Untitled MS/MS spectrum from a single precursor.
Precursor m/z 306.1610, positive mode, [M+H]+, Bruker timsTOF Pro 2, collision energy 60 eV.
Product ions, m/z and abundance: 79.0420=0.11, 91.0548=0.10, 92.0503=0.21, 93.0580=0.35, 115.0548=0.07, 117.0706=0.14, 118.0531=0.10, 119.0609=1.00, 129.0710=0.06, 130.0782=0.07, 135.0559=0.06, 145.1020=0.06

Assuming [M+H]+, subtracting the adduct gives 306.1610 - 1.0073 = 305.1537 Da for the neutral.
Formula: C19H19N3O, +3.0 ppm, RDBE 12 (one of 21 candidates at 10 ppm).
With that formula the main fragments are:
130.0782 C10H10+, loss of C9H10N3O
119.0609 C7H7N2+, loss of C12H13NO
118.0531 C7H6N2+, loss of C12H14NO
117.0706 C9H9+, loss of C10H11N3O
115.0548 C9H7+, loss of C10H13N3O
93.0580 C6H7N+, loss of C13H13N2O
92.0503 C6H6N+, loss of C13H14N2O
91.0548 C7H7+, loss of C12H13N3O; benzyl/tropylium
79.0420 C5H5N+, loss of C14H15N2O
Give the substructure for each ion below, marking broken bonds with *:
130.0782 *C1(*)CCCc2ccccc21
117.0706 *CCCc1ccccc1*
115.0548 *CCCc1ccccc1*
93.0580 *Cc1cccnc1
Result: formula C19H19N3O, SMILES CC1(c2nc(Cc3cccnc3)no2)CCCc2ccccc21
Isomers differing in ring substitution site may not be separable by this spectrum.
